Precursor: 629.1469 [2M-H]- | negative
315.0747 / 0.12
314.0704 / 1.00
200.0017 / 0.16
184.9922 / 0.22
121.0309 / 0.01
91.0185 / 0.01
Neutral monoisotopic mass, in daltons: 315.0777. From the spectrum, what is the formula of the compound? C13H17NO6S. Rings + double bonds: 6. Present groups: carboxylic acid; sulfonamide; benzene ring. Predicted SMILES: CC(C)CC(NS(=O)(=O)c1cccc2c1OCO2)C(=O)O. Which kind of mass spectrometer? Bruker timsTOF Pro 2. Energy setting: 40 eV. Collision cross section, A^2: 229.4.
